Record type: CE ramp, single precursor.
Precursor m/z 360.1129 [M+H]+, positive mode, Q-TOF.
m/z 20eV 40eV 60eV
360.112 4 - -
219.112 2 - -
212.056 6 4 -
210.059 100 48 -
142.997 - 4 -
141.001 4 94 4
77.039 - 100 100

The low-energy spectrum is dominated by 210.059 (C10H12NO2S+), the high-energy spectrum by 77.039 (C6H5+).
Fragments: 210.059 C10H12NO2S+, 141.001 C6H5O2S+, 77.039 C6H5+
Formula: C16H17N5O3S
Smiles: Cc1cc(-c2noc(C3CCCN3S(=O)(=O)c3ccccc3)n2)n[nH]1
